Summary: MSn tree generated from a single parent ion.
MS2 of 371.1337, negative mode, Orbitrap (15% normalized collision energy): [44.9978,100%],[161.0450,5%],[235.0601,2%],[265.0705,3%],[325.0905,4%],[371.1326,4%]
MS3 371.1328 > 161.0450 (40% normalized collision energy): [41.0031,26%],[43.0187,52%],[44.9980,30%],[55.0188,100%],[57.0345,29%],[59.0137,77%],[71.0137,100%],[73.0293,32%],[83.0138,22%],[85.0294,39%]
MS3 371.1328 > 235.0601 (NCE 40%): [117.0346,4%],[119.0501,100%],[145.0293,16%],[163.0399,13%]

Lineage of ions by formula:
C17H23O9- -(C11H14O4)-> C6H9O5-
C17H23O9- -(C5H12O4)-> C12H11O5-
Adduct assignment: [M+HCOO]-
Give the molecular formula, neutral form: C16H22O7
What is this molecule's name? Eugenyl glucoside
Output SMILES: C=CCc1ccc(OC2OC(CO)C(O)C(O)C2O)c(OC)c1
What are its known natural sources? Sedum sarmentosum, Salvia officinalis, Helichrysum arenarium, Celosia argentea, among others
